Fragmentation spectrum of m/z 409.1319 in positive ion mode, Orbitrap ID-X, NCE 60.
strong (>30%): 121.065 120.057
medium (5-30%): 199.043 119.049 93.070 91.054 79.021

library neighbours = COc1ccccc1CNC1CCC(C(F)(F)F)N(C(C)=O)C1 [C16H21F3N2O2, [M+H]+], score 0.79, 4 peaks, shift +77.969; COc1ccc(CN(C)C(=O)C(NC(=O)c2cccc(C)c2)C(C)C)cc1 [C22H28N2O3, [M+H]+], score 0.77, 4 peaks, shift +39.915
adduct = [M+H]+
neutral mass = 408.1243
formula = C20H24O7S
diagnostic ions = 91.054 = benzyl/tropylium
rdbe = 9
smiles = c1(OS(C)(=O)=O)ccc(CCOc2ccc(CC(OCC)C(=O)O)cc2)cc1
name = Tesaglitazar
